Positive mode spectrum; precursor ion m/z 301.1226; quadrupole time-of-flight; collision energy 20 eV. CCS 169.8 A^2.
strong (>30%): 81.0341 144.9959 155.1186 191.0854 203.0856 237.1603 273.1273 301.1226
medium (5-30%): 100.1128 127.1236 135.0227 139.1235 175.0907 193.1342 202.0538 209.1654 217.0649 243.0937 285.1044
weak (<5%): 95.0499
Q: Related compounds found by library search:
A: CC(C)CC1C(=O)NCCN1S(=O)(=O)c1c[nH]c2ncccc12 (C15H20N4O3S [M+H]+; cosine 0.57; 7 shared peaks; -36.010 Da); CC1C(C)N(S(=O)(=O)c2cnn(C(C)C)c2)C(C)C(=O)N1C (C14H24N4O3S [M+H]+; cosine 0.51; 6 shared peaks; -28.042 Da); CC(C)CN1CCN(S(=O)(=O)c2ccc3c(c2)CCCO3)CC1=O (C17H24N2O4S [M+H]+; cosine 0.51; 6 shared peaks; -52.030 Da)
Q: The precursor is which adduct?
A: [M+H]+
Q: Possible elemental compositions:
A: C13H26ClFS2 (+1.6 ppm), C13H20N2O4S (+3.2 ppm), C10H18F2N2O6 (+6.8 ppm); 42 CHNOPSFCl formulas within 10 ppm
Q: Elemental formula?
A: C13H20N2O4S
Q: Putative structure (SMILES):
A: c1cc(S(=O)(=O)N2CCN(CC(C)C)C(=O)C2)oc1C
